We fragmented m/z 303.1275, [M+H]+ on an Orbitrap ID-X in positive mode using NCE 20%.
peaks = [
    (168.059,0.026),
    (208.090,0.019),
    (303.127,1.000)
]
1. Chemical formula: C15H18N4OS
2. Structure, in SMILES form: CSc1nc(C)cc(N2CC(COc3cccnc3)C2)n1
3. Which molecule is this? 4-methyl-2-(methylsulfanyl)-6-{3-[(pyridin-3-yloxy)methyl]azetidin-1-yl}pyrimidine
